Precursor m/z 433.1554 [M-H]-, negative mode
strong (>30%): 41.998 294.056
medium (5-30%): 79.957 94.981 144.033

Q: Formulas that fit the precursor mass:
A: C20H26N4O5S (+0.7 ppm), C13H26N10O3S2 (-0.9 ppm), C20H24ClFN6O2 (-1.5 ppm), C28H25ClF2 (+3.2 ppm), C15H26F4N4O4S (+3.7 ppm); 99 CHNOPSFCl formulas within 5 ppm
Q: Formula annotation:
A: C20H26N4O5S
Q: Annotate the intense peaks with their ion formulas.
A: 294.056 C12H12N3O4S-, 79.957 O3S-, 41.998 CNO-
Q: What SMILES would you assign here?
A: C1CC(C)CCC1NC(=O)c1nnc(-c2ccc(S(=O)(=O)N3CCOCC3)cc2)o1
Q: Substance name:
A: N-(4-METHYLCYCLOHEXYL)-5-[4-(MORPHOLINE-4-SULFONYL)PHENYL]-1,3,4-OXADIAZOLE-2-CARBOXAMIDE
Q: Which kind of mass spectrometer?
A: Orbitrap ID-X, MSn scans merged into one pseudo-MS2
Q: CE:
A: stepped or merged NCE 15/20/40/60
